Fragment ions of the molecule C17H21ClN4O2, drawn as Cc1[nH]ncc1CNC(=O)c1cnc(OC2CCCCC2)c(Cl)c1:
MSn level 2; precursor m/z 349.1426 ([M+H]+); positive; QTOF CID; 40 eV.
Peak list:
m/z|intensità|assegnazione
95.061|100|C5H7N2+
173.012|18|C6H6ClN2O2+
155.985|17|C6H3ClNO2+
83.061|10|C4H7N2+
267.065|6|C11H12ClN4O2+
185.012|5|C7H6ClN2O2+
Ion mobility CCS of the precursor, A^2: 203.0
